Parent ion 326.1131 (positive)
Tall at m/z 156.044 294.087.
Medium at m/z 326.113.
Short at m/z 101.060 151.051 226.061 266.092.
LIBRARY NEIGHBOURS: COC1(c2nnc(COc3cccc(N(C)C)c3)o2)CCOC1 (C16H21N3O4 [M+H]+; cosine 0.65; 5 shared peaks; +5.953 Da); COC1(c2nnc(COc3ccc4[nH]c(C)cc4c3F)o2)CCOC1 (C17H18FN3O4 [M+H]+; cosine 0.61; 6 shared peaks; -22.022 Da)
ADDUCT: [M+H]+
FORMULA: C12H15F4N3O3
PRECURSOR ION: C12H16F4N3O3+
FRAGMENTS: 294.087 C11H12F4N3O2+, 101.060 C5H9O2+
SMILES: COC1(c2nnc(CN3CC(F)(F)C(F)(F)C3)o2)CCOC1
NAME: 2-(3-methoxyoxolan-3-yl)-5-[(3,3,4,4-tetrafluoropyrrolidin-1-yl)methyl]-1,3,4-oxadiazole
INSTRUMENT: Bruker timsTOF Pro 2
COLLISION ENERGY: 20 eV
CCS: 163.6
